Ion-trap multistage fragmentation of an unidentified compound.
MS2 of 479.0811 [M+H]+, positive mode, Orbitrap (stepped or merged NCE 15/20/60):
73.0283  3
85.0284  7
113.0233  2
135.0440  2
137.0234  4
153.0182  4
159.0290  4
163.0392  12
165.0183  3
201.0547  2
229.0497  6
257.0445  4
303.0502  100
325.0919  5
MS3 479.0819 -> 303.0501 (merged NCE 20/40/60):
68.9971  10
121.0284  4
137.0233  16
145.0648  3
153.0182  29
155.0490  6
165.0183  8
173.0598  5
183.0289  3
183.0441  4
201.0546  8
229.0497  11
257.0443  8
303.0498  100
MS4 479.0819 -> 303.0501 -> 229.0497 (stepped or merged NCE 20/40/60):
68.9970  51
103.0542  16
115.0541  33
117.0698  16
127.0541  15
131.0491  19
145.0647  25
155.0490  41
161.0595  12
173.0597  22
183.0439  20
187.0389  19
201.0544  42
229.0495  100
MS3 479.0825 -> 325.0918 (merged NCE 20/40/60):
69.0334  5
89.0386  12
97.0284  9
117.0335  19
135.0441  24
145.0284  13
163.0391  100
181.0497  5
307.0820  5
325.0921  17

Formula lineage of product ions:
C21H19O13+ -(C6H8O6)-> C15H11O7+
Q: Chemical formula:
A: C21H18O13
Q: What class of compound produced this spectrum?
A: Flavonoid glycosides
Q: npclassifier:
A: Shikimates and Phenylpropanoids / Flavonoids / Flavonols
Q: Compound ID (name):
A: quercetin 3-O-glucuronide
Q: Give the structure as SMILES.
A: C(=O)(O)C1OC(Oc2c(-c3ccc(O)c(O)c3)oc3cc(O)cc(O)c3c2=O)C(O)C(O)C1O
